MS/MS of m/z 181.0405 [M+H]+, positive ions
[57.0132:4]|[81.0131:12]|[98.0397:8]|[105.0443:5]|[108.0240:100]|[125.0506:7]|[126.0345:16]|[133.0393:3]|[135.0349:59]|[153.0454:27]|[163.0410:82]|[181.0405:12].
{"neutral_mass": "180.0335", "candidate_formulas": "C8H5FN2O2 (-1.6 ppm), C9H9O2P (-4.4 ppm), C11H4N2O (+4.8 ppm)", "formula": "C8H5FN2O2", "smiles": "O=C(O)c1cc(F)cc2[nH]cnc12", "instrument": "Orbitrap ID-X", "collision_energy": "NCE 60"}
